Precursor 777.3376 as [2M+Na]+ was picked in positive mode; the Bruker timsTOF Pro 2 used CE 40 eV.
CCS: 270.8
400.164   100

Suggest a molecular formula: C22H23N3O3
Which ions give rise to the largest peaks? 400.164 C22H23N3NaO3+
